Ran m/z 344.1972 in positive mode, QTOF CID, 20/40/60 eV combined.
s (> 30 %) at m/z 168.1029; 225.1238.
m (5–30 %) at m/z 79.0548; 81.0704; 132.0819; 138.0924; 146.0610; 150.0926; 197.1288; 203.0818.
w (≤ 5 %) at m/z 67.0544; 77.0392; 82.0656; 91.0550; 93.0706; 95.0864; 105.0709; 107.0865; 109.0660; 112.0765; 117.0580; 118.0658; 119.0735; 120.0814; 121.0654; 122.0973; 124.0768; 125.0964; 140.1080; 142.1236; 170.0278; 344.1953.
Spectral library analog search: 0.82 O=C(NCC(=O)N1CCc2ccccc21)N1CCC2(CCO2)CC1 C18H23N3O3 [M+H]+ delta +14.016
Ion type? [M+H]+
If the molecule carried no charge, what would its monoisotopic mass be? 343.1896
What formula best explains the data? C19H25N3O3
Formula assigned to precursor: C19H26N3O3+
Label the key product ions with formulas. 225.1238 C11H17N2O3+, 203.0818 C11H11N2O2+, 197.1288 C10H17N2O2+, 168.1029 C9H14NO2+, 138.0924 C8H12NO+
Structure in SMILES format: N1(C(=O)NCC(=O)N2CCc3ccccc32)CCC2(CCOCC2)C1
